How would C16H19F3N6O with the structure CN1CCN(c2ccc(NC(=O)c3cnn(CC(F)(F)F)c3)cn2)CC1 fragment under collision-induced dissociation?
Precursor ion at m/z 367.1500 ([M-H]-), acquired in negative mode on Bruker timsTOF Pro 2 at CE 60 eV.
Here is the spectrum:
moz 109.0208 | abundance 1000 / moz 89.0142 | abundance 223 / moz 82.0101 | abundance 212 / moz 68.9958 | abundance 145 / moz 133.0653 | abundance 136 / moz 102.0158 | abundance 98 / moz 129.0256 | abundance 78 / moz 127.9942 | abundance 72 / moz 215.1280 | abundance 33 / moz 122.0205 | abundance 30 / moz 149.0319 | abundance 27 / moz 62.0032 | abundance 25 / moz 149.0362 | abundance 23 / moz 65.0149 | abundance 20.
Ion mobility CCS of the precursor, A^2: 195.4
